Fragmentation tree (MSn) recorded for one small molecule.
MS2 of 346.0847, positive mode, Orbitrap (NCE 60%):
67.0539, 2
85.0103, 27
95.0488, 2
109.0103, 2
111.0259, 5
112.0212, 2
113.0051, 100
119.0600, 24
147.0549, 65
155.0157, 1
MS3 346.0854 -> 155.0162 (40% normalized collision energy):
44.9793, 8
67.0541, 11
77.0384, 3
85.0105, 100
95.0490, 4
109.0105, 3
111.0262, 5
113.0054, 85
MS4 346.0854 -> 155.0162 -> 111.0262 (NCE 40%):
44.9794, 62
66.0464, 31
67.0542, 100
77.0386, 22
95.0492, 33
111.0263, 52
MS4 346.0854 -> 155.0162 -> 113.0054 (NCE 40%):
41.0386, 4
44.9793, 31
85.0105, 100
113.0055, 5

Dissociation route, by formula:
C16H16N3O4S+ -(C9H9N3O2)-> C7H7O2S+ -(CO2)-> C6H7S+
C16H16N3O4S+ -(C9H9N3O2)-> C7H7O2S+ -(C2H2O)-> C5H5OS+
Q: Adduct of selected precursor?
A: [M+H]+
Q: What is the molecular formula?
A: C16H15N3O4S
Q: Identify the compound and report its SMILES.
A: O=C(O)CC(NC(=O)Cn1c(=O)[nH]c2ccccc21)c1cccs1
